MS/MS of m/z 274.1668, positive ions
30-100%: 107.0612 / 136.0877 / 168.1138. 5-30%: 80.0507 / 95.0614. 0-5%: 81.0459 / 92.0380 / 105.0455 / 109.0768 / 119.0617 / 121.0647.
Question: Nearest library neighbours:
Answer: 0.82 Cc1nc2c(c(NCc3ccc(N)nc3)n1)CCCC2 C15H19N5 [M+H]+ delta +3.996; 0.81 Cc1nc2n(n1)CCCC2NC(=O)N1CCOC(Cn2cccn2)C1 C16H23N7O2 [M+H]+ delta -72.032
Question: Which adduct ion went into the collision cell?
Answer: [M+H]+
Question: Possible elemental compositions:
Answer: C14H19N5O (+2.1 ppm), C11H20FN5O2 (-2.1 ppm), C14H27NS2 (+3.8 ppm), C12H24N3O2P (-4.0 ppm), C13H23NO5 (+7.0 ppm); 9 CHNOPSFCl formulas within 10 ppm
Question: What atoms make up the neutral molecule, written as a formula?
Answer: C14H19N5O
Question: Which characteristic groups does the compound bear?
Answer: methoxy, pyridine, pyrimidine
Question: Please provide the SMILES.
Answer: COCc1nc(C)cc(N(C)Cc2ccc(N)nc2)n1
Question: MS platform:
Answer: Bruker timsTOF Pro 2
Question: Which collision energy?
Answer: 40 eV
Question: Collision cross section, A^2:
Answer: 169.6
